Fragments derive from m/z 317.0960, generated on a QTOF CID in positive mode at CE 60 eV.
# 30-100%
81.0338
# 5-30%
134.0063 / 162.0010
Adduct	[M+H]+
Formula	C16H16N2O3S
Smiles	O=c1c2ccccc2nc(SCCCO)n1Cc1ccco1
